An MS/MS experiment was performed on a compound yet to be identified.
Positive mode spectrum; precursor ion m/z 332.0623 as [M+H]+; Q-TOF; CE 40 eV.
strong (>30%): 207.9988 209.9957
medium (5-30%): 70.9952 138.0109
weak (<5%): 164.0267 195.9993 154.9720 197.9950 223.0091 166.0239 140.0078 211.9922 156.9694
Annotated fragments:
207.9988 C10H7ClNS+, 195.9993 C9H7ClNS+
Any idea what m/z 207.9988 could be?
C10H7ClNS+
Anyone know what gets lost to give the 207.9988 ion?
C6H8N2O
Neutral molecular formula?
C16H14ClN3OS
Compound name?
N-{[2-(4-chlorophenyl)-1,3-thiazol-5-yl]methyl}-2-(1-cyanocyclopropyl)acetamide
Assigned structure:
N#CC1(CC(=O)NCc2cnc(-c3ccc(Cl)cc3)s2)CC1
